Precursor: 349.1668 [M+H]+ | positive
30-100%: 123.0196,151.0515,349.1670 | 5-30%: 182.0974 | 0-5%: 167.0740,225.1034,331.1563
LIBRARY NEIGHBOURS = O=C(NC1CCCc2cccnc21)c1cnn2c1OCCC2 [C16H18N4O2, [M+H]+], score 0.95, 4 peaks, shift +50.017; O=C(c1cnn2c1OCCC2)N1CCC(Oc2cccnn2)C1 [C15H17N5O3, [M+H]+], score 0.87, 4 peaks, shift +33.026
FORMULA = C20H20N4O2
GROUPS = amide; benzene ring; pyridine; pyrazole
SMILES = O=C(NC(Cc1ccccc1)c1ccccn1)c1cnn2c1OCCC2
INSTRUMENT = Bruker timsTOF Pro 2
COLLISION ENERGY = 20/40/60 eV combined
CCS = 180.5
